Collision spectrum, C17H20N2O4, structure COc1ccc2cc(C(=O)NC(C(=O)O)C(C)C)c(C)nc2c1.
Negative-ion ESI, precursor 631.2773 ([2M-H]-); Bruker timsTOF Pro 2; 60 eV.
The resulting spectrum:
mass | Relative intensity | Annotation
:-: | :-: | :-:
172.077 | 100 | C11H10NO-
174.093 | 4 | C11H12NO-
241.098 | 3 | C14H13N2O2-
269.130 | 3 | C16H17N2O2-
271.146 | 28 | C16H19N2O2-
315.136 | 10 | C17H19N2O4-
Collision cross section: 248.3
